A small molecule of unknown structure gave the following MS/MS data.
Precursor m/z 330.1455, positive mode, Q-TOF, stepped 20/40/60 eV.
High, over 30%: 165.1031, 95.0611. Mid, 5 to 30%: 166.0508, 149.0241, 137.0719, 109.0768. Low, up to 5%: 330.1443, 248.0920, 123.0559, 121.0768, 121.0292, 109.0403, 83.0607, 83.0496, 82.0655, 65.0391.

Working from [M+H]+: M = 330.1455 - 1.0073 = 329.1382 Da.
Note: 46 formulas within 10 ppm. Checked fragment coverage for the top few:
C17H19N3O4 +2.0 ppm, 100%
C12H20ClN7O2 +4.6 ppm, 100%
C11H20N7O3P +5.2 ppm, 100%
Result: C17H19N3O4 (+2.0 ppm, RDBE 10). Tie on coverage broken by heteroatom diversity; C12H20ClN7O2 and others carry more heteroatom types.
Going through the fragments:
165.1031 C9H13N2O+, loss of C8H7NO3
149.0241 C8H5O3+, loss of C9H15N3O
137.0719 C7H9N2O+, loss of C10H11NO3
109.0768 C6H9N2+, loss of C11H11NO4
95.0611 C5H7N2+, loss of C12H13NO4
Cleavage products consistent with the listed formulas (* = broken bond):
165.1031 *C1CCCOC1c1cnn(C)c1
149.0241 *C(=O)c1cccc2c1OCO2
137.0719 *CCOC(*)c1cnn(C)c1
95.0611 *C(*)c1cnn(C)c1
This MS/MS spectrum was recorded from Cn1cc(C2OCCCC2NC(=O)c2cccc3c2OCO3)cn1, which has the formula C17H19N3O4.
